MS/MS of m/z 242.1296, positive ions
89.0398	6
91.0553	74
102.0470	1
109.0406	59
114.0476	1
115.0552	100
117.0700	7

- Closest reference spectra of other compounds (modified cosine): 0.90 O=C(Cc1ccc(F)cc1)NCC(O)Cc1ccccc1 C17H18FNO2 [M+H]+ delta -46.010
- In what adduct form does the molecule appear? [M+H]+
- Monoisotopic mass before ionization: 241.1215
- What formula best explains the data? C14H15N3O
- Elemental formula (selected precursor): C14H16N3O+
- Structural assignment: Cc1cc(C(=O)NCC2Cc3ccccc32)[nH]n1
- Instrument: Bruker timsTOF Pro 2
- Which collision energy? 60 eV
- CCS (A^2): 155.7
